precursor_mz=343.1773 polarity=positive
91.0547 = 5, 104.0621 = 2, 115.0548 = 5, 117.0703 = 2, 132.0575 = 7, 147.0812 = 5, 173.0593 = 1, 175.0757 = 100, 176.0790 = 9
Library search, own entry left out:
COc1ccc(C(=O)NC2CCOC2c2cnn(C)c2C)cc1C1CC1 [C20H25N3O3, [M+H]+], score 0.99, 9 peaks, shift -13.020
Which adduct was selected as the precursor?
[M+H]+
Which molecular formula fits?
C18H22N4O3
Assign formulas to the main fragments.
175.0757 C11H11O2+; 147.0812 C10H11O+; 132.0575 C7H6N3+; 115.0548 C9H7+; 91.0547 C7H7+
SMILES:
COc1ccc(C(=O)N2CC(OC)CC2c2ncn[nH]2)cc1C1CC1
Instrument:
Bruker timsTOF Pro 2
CE:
40 eV
CCS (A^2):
182.8
